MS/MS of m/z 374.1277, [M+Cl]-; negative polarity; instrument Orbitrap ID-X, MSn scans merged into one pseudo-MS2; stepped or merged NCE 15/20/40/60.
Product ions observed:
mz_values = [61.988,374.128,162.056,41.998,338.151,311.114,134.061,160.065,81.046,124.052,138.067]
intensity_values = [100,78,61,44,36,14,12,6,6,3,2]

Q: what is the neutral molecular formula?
C19H21N3O3
Predicted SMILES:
CN1C(=O)CCc2cc(NC(=O)NCC(O)c3ccccc3)ccc21
